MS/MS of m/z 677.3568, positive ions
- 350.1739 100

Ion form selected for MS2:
[2M+Na]+
Proposed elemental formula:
C20H25NO3
What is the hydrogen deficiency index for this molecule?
9
Instrument:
Bruker timsTOF Pro 2
CE:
40 eV
Collision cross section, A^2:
256.9
